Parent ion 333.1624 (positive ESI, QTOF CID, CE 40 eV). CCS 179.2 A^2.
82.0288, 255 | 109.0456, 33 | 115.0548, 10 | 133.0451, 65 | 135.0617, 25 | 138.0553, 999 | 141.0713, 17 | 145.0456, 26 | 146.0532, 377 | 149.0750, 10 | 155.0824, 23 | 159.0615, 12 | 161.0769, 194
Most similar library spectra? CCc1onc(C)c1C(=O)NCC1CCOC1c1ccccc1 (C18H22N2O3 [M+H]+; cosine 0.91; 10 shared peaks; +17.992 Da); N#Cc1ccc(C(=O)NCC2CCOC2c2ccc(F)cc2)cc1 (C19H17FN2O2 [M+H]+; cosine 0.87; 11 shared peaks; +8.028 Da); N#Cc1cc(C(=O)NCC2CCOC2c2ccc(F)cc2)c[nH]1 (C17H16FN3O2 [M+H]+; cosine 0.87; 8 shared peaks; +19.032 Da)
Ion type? [M+H]+
Suggest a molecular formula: C18H21FN2O3
Can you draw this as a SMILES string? CCc1onc(C)c1C(=O)NCC1CCOC1c1ccc(F)cc1
